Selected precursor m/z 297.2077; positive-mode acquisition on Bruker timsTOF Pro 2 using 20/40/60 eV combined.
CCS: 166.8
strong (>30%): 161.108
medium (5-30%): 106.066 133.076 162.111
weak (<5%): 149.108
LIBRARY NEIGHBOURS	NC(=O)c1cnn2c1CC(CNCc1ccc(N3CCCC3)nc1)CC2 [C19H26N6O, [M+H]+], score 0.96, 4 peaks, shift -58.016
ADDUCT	[M+H]+
NEUTRAL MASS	296.2001
CANDIDATE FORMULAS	C18H24N4 (+1.1 ppm), C14H29FO5 (+1.8 ppm), C17H29ClN2 (-5.1 ppm), C12H26F2N4O2 (-6.6 ppm), C14H30ClFN2O (-8.9 ppm); 13 CHNOPSFCl formulas within 10 ppm
FORMULA	C18H24N4
FRAGMENTS	161.108 C10H13N2+; 133.076 C8H9N2+; 106.066 C7H8N+
RDBE	9
SMILES	CN(CCc1ccncc1)Cc1ccc(N2CCCC2)nc1
